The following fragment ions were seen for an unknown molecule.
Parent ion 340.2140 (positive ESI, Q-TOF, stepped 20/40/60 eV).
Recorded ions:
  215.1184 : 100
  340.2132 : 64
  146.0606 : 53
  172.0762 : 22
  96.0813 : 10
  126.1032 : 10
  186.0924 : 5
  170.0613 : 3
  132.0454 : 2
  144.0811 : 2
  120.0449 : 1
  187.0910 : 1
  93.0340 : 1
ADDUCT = [M+H]+
NEUTRAL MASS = 339.2059
PRECURSOR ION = C19H26N5O+
FRAGMENTS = 215.1184 C13H15N2O+, 172.0762 C11H10NO+, 146.0606 C9H8NO+, 126.1032 C6H12N3+, 96.0813 C6H10N+
FORMULA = C19H25N5O
RDBE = 10
GROUPS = tertiary amine, benzene ring, piperidine
SMILES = CC(C)c1nnc(CN2CCCC(c3nc4ccccc4o3)C2)n1C
